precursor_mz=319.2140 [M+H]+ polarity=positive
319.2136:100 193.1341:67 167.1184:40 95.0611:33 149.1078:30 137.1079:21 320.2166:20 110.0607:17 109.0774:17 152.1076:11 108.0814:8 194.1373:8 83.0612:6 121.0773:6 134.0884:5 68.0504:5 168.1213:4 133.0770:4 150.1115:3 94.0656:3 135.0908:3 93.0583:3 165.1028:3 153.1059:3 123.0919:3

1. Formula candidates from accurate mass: C17H26N4O2 (+3.6 ppm), C17H34OS2 (+5.1 ppm), C12H27ClN8 (+6.3 ppm); 14 CHNOPSFCl formulas within 10 ppm
2. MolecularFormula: C17H26N4O2
3. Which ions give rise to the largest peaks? 193.1341 C11H17N2O+, 167.1184 C9H15N2O+, 95.0611 C5H7N2+
4. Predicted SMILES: c1(C)onc(C)c1CNC(C)c1cc(C2CCOCC2)nn1C
5. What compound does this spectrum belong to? [(3,5-dimethyl-1,2-oxazol-4-yl)methyl]({1-[1-methyl-3-(oxan-4-yl)-1H-pyrazol-5-yl]ethyl})amine
6. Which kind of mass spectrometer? Bruker timsTOF Pro 2
7. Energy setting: stepped 20/40/60 eV
8. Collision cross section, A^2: 171.5
